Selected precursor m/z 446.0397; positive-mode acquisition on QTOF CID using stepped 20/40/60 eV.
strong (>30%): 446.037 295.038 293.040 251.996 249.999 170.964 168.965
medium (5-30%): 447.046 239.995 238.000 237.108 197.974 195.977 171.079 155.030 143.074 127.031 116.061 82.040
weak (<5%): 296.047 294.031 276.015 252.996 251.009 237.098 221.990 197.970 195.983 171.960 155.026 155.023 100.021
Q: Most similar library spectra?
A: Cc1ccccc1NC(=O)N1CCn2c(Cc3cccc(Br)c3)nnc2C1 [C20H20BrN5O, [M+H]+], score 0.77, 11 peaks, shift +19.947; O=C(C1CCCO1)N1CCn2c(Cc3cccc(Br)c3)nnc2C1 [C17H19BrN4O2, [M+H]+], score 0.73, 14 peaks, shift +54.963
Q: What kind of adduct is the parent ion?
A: [M+H]+
Q: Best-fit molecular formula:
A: C19H17BrClN5O
Q: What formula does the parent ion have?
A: C19H18BrClN5O+
Q: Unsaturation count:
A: 13
Q: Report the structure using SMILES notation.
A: O=C(Nc1ccc(Cl)cc1)N1CCn2c(Cc3cccc(Br)c3)nnc2C1
